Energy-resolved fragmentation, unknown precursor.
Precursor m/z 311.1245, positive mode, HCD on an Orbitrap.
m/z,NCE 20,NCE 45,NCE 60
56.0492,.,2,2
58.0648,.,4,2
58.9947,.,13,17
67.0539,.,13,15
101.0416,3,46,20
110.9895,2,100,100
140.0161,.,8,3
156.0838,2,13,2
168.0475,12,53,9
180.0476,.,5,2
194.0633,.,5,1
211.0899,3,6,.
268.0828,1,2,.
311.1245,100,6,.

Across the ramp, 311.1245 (C15H23N2OS2+) is the base peak at the low end and 110.9895 (C5H3OS+) at the high end.
{"adduct": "[M+H]+", "formula": "C15H22N2OS2", "smiles": "O=C(c1cccs1)N1CCCN(C2CCSCC2)CC1"}
